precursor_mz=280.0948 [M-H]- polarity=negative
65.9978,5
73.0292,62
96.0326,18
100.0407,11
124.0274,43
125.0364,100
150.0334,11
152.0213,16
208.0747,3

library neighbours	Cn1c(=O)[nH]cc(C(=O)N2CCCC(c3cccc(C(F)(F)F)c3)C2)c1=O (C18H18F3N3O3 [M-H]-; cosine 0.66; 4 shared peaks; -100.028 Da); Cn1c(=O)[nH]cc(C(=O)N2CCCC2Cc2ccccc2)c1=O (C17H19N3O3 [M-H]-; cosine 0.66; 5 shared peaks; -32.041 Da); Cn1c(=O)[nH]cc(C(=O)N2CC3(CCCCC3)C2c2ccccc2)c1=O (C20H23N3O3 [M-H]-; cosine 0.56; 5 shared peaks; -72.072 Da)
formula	C12H15N3O5
fragments	125.0364 C5H5N2O2-, 96.0326 C4H4N2O-, 73.0292 C3H5O2-
smiles	CC(C(=O)O)N(C(=O)c1c[nH]c(=O)n(C)c1=O)C1CC1
instrument	Bruker timsTOF Pro 2
collision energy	60 eV
ccs	160.0
